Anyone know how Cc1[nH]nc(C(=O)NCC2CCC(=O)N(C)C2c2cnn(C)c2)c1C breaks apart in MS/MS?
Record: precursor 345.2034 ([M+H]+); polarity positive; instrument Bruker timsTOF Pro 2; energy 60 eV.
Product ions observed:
77.0392 (100), 80.0504 (72, C5H6N+), 85.0883 (9, C5H11N+), 118.0534 (62, C7H6N2+), 123.0577 (55, C6H7N2O+), 254.0962 (8)
CCS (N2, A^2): 211.7
